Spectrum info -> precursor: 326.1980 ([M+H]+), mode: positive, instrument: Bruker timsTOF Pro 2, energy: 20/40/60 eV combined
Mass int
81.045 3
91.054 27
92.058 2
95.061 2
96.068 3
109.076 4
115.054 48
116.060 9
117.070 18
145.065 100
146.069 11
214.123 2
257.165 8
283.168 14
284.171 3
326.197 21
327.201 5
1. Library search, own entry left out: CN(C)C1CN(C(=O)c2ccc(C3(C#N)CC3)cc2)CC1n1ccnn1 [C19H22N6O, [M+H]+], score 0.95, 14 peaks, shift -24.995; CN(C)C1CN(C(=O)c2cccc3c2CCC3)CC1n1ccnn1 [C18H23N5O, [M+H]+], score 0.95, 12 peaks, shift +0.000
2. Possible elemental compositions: C10H25ClFN9 (+0.5 ppm), C18H23N5O (+1.4 ppm), C15H24FN5O2 (-2.1 ppm), C17H28ClN3O (-4.2 ppm), C16H33Cl2NO (-9.8 ppm); 22 CHNOPSFCl formulas within 10 ppm
3. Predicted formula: C18H23N5O
4. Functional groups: amide; tertiary amine; benzene ring; pyrrolidine
5. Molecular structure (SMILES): CN(C)C1CN(C(=O)c2cccc(C3CC3)c2)CC1n1ccnn1
